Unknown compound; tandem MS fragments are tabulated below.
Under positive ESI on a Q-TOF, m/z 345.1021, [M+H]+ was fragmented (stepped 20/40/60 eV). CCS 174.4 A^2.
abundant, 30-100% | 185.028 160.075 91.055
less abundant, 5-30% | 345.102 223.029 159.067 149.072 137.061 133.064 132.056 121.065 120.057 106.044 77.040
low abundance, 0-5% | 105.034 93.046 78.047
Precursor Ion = C16H17N4O3S+
Formula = C16H16N4O3S
Smiles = O(C)c1ccc(S(=O)(=O)Nc2cccnc2-n2cccn2)cc1C
